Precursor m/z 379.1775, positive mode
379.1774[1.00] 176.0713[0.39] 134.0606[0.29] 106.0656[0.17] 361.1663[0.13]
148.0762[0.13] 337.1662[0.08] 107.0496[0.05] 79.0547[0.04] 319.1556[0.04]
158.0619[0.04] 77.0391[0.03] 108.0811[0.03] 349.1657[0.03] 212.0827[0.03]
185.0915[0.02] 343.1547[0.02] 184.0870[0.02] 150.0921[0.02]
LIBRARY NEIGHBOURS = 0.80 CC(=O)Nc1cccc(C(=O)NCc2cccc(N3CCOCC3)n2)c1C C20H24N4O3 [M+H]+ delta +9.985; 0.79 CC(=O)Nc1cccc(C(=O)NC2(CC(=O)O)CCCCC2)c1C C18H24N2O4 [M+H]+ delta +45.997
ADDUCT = [M+H]+
FORMULA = C21H22N4O3
GROUPS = amide, benzene ring, imidazole
SMILES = CC(=O)Nc1cccc(C(=O)Nc2ccc3[nH]c(C4CCCO4)nc3c2)c1C
INSTRUMENT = Bruker timsTOF Pro 2
COLLISION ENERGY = 20/40/60 eV combined
CCS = 188.2
